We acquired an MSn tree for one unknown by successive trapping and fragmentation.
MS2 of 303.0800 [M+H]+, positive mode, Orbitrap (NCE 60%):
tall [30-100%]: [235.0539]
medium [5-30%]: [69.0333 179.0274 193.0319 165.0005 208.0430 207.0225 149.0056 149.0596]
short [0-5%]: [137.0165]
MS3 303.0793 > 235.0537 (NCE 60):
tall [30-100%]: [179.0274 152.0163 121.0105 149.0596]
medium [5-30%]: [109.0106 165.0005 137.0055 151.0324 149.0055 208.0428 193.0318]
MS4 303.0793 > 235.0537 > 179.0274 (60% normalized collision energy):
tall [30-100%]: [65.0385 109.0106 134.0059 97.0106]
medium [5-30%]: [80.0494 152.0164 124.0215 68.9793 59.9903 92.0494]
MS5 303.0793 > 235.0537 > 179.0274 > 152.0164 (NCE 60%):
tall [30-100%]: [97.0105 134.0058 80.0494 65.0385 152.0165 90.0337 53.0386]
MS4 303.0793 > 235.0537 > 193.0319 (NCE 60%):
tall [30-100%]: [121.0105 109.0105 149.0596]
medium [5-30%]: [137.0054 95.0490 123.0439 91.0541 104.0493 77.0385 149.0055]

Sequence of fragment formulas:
C15H15N2O3S+ -(C4H4O)-> C11H11N2O2S+ -(C3H4O)-> C8H7N2OS+ -(CHN)-> C7H6NOS+
C15H15N2O3S+ -(C4H4O)-> C11H11N2O2S+ -(CH2N2)-> C10H9O2S+
1. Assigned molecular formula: C15H14N2O3S
2. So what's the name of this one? N-[4-(2,3-dihydro-1,4-benzodioxin-6-yl)-1,3-thiazol-2-yl]cyclopropanecarboxamide
3. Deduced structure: O=C(Nc1nc(-c2ccc3c(c2)OCCO3)cs1)C1CC1
